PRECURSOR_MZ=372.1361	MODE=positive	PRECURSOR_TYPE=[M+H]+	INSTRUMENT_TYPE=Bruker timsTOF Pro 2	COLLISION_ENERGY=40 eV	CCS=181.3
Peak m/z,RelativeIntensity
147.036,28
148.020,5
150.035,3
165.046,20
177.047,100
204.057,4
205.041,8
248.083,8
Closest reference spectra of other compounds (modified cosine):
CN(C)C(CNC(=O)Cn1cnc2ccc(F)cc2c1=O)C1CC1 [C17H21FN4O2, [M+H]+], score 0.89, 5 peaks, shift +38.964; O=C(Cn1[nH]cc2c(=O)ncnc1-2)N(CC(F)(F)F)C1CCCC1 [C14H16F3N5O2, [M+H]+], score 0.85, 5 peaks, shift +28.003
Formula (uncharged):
C19H18FN3O4
Precursor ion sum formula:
C19H19FN3O4+
Major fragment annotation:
177.047 C9H6FN2O+; 165.046 C8H6FN2O+; 147.036 C8H4FN2+
Compound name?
2-(7-fluoro-4-oxo-3,4-dihydroquinazolin-3-yl)-N-[2-(2-methoxyphenoxy)ethyl]acetamide
Inferred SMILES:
COc1ccccc1OCCNC(=O)Cn1cnc2cc(F)ccc2c1=O
